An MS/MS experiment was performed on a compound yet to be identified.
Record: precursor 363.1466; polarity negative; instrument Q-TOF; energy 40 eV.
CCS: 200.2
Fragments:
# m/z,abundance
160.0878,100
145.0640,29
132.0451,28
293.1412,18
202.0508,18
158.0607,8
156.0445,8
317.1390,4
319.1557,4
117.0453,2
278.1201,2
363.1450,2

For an [M-H]- ion, the uncharged species has mass 363.1466 + 1.0073 = 364.1539 Da.
With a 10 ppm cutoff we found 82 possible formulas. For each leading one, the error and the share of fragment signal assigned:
C20H20N4O3 +0.9 ppm, 100%
C10H18F2N10O3 +2.0 ppm, 100%
C14H21N8O2P +3.8 ppm, 100%
Result: C20H20N4O3 (+0.9 ppm, RDBE 13). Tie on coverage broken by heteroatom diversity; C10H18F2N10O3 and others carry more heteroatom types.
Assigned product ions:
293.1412 C17H17N4O-, loss of C3H2O2
202.0508 C11H8NO3-, loss of C9H11N3
160.0878 C9H10N3-, loss of C11H9NO3
158.0607 C10H8NO-, loss of C10H11N3O2
156.0445 C10H6NO-, loss of C10H13N3O2
145.0640 C10H9O-, loss of C10H10N4O2
132.0451 C8H6NO-, loss of C12H13N3O2
Substructure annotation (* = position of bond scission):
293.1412 *C(*)c1ccc(NC(=O)c2cc(C)nc3c2c(C)nn3C)cc1
202.0508 *C(=O)Nc1ccc(C2CC2C(=O)O)cc1
160.0878 *c1cc(C)nc2c1c(C)nn2C
145.0640 *C(=O)C1CC1c1ccc(*)cc1
With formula C20H20N4O3, the structure that explains the spectrum is Cc1cc(C(=O)Nc2ccc(C3CC3C(=O)O)cc2)c2c(C)nn(C)c2n1.
